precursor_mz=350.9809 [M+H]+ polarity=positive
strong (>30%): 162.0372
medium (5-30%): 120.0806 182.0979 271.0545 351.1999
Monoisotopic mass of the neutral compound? 349.9725
Suggest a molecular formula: C14H11BrN2O2S
Write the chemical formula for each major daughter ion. 271.0545 C14H11N2O2S+, 162.0372 C9H8NS+, 120.0806 C8H10N+
Instrument: Orbitrap ID-X
Collision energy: NCE 20%
